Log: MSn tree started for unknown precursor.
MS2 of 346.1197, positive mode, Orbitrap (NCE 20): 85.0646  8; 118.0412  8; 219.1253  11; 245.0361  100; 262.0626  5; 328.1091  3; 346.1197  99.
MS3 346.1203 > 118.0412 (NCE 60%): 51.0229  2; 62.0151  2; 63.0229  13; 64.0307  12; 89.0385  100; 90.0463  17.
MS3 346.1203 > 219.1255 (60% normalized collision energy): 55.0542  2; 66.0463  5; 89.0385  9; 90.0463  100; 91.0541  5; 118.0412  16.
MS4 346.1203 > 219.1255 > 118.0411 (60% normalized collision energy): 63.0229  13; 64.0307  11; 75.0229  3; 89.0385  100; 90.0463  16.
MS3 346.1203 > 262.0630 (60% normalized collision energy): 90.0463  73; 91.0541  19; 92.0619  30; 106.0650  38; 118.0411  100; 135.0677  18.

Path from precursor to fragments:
C19H21ClNO3+ -(C6H4ClO)-> C13H17NO2+ -(C5H11NO)-> C8H6O+
C19H21ClNO3+ -(C5H8O)-> C14H13ClNO2+
What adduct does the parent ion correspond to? [M+H]+. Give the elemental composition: C19H20ClNO3. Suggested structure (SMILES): c1cc(COc2ccc(Cl)cc2)ccc1C(=O)NCC1CCCO1.
